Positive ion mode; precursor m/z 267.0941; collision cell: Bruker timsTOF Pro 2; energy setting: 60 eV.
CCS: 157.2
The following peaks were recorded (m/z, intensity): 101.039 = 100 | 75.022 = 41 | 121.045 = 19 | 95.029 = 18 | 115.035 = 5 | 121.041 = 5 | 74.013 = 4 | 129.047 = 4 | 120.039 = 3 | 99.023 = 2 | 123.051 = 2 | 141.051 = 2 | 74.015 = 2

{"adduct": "[M+H]+", "formula": "C13H12F2N2O2", "fragments": "121.045 C8H6F+; 115.035 C6H5F2+; 101.039 C8H5+; 95.029 C6H4F+; 75.022 C6H3+", "smiles": "Cc1cc(C(=O)NC(C)c2ccc(F)cc2F)on1", "name": "N-[1-(2,4-difluorophenyl)ethyl]-3-methyl-1,2-oxazole-5-carboxamide"}
